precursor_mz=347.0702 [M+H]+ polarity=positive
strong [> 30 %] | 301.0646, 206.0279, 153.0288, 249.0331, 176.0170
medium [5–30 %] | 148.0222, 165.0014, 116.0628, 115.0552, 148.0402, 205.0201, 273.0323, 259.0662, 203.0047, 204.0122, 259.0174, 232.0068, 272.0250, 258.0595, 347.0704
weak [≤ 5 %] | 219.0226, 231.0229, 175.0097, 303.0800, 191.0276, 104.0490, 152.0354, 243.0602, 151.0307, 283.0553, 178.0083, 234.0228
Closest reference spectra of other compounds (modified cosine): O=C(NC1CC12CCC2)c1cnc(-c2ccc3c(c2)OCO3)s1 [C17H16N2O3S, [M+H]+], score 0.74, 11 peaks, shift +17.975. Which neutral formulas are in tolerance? C10H20Cl2N4O3S (-1.1 ppm), C12H10F4N6S (+1.6 ppm), C16H14N2O5S (+1.7 ppm), C13H21ClF2O2S2 (-3.0 ppm), C14H19O6PS (-3.1 ppm); 119 CHNOPSFCl formulas within 10 ppm. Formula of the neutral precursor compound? C16H14N2O5S. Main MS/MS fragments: 301.0646 C15H13N2O3S+; 249.0331 C11H9N2O3S+; 206.0279 C10H8NO2S+; 176.0170 C9H6NOS+; 148.0222 C8H6NS+. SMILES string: O=C(NC(C(=O)O)C1CC1)c1cnc(-c2ccc3c(c2)OCO3)s1. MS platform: Bruker timsTOF Pro 2. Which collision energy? 40 eV. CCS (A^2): 186.0.
